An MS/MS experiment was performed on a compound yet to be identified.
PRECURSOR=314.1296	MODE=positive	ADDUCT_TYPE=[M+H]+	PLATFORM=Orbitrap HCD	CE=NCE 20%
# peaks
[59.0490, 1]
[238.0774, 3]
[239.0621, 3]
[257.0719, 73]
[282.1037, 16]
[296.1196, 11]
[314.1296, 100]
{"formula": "C17H16FN3O2", "smiles": "COCCNC(=O)c1nc2ccccn2c1-c1ccc(F)cc1"}
